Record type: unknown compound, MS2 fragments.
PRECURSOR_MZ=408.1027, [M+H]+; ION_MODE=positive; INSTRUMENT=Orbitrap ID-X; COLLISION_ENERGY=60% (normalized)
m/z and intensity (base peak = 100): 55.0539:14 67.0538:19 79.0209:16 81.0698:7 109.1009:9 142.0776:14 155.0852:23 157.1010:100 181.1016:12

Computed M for [M+H]+: 408.1027 - 1.0073 = 407.0954
Candidates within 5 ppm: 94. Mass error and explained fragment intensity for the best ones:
C19H22NO5PS -0.5 ppm, 100%
C20H22ClNO4S -0.9 ppm, 100%
C14H17N9O2S2 +1.9 ppm, 100%
Fragment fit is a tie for C20H22ClNO4S and C14H17N9O2S2. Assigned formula C20H22ClNO4S (-0.9 ppm, RDBE 10).
Explaining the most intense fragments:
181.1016 C14H13+, loss of C6H10ClNO4S
157.1010 C12H13+, loss of C8H10ClNO4S
155.0852 C12H11+, loss of C8H12ClNO4S
142.0776 C11H10+, loss of C9H13ClNO4S
55.0539 C4H7+, loss of C16H16ClNO4S
Taken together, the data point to terutroban (C20H22ClNO4S; Cc1ccc2c(c1CCC(=O)O)CCC(NS(=O)(=O)c1ccc(Cl)cc1)C2).
